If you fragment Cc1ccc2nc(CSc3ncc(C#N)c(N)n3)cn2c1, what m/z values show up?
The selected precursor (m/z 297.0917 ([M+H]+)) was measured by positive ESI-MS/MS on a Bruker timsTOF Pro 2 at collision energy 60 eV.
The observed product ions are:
intense (over 30%):
119.061 [C7H7N2+] 92.050 145.077 [C9H9N2+]
moderate (5 to 30%):
117.050
faint (up to 5%):
118.065 91.055
